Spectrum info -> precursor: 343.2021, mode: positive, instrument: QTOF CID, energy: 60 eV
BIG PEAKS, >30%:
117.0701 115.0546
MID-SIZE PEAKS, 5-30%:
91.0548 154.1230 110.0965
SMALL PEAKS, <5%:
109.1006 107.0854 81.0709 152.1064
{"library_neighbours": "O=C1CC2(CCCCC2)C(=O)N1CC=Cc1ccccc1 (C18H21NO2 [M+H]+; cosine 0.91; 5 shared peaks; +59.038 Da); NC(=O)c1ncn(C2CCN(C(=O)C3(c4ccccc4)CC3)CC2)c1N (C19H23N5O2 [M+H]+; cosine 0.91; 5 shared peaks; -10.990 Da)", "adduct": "[M+H]+", "candidate_formulas": "C20H26N2O3 (+1.4 ppm), C20H29ClF2 (+6.5 ppm), C14H31ClN2O5 (+7.8 ppm), C13H31N2O6P (+8.3 ppm); 39 CHNOPSFCl formulas within 10 ppm", "formula": "C20H26N2O3", "fragments": "154.1230 C9H16NO+, 117.0701 C9H9+, 115.0546 C9H7+, 110.0965 C7H12N+, 109.1006 C8H13+, 107.0854 C8H11+, 91.0548 C7H7+", "groups": "amide; benzene ring; piperidine", "smiles": "NC(=O)C1CCC(C2CCN(C(=O)C3Cc4ccccc4C3)CC2)O1"}
